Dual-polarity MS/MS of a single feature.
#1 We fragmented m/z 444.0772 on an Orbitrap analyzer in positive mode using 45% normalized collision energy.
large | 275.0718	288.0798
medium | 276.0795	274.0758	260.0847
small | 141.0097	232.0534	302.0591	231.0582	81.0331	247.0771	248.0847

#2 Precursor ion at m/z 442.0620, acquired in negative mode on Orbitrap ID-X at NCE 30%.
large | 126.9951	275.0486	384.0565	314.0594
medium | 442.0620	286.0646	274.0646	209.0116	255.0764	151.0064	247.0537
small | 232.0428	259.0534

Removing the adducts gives 443.0699 from 444.0772 as [M+H]+; 443.0693 from 442.0620 as [M-H]-.
Formula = C21H18ClN3O4S
Fragments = from the [M-H]- precursor, 384.0565 C19H15ClN3O2S-; 232.0428 C12H10NO2S-; 126.9951 C6H4ClO-
Class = Benzoxazines / Benzoxazinones
Smiles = Cc1sc(NC(=O)COc2ccc(Cl)cc2)nc1-c1ccc2c(c1)NC(=O)C(C)O2
